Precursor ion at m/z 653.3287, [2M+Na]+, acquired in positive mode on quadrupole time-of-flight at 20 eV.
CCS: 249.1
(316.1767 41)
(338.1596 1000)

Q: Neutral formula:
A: C16H21N5O2
Q: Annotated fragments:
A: 338.1596 C16H21N5NaO2+
